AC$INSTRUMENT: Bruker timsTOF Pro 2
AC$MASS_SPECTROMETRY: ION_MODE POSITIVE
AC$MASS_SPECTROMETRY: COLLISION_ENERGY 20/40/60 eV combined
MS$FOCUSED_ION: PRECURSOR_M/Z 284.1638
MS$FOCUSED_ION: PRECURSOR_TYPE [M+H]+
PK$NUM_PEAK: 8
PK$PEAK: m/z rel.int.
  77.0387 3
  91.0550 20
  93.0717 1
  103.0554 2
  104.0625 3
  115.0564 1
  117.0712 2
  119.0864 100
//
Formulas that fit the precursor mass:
C8H19F2N7O2 (-1.1 ppm), C18H21NO2 (-2.5 ppm), C9H23FN5O2P (-2.9 ppm), C11H26NO5P (+5.9 ppm); 19 CHNOPSFCl formulas within 10 ppm
So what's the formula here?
C18H21NO2
Product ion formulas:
119.0864 C9H11+; 104.0625 C8H8+; 91.0550 C7H7+; 77.0387 C6H5+
Output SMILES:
c1cc(CNC(Cc2ccccc2)C(=O)O)c(C)cc1C
